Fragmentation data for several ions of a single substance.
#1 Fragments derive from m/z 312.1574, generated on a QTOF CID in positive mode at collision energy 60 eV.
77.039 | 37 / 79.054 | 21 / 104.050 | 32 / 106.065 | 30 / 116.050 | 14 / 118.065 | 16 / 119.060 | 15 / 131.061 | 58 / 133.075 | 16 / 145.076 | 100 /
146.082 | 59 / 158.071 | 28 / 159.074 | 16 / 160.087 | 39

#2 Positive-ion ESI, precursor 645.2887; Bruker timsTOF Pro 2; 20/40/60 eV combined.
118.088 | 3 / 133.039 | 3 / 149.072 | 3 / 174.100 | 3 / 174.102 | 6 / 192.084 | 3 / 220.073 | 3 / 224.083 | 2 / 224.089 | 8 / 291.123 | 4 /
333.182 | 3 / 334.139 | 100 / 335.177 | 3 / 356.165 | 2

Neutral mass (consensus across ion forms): 311.1501 from 312.1574 as [M+H]+; 311.1497 from 645.2887 as [2M+Na]+
Write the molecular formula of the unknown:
C15H17N7O
What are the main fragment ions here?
from the [M+H]+ precursor, 160.087 C9H10N3+, 158.071 C9H8N3+, 106.065 C7H8N+, 104.050 C7H6N+, 77.039 C6H5+
Propose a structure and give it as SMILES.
Cc1ccc(NCc2noc(C3CC3)n2)cc1-n1nnnc1C
